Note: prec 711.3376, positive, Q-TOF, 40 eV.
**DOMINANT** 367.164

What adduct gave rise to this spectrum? [2M+Na]+. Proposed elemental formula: C19H24N2O4. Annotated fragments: 367.164 C19H24N2NaO4+.
